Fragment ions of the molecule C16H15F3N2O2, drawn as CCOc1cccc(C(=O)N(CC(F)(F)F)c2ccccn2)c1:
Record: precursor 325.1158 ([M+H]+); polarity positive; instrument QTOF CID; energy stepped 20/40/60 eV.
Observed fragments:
BEGIN PEAKS
149.0608; 100
230.0793; 20
121.0651; 20
325.1164; 12
77.0392; 9
91.0545; 7
121.0291; 7
93.0339; 6
202.0481; 3
END PEAKS
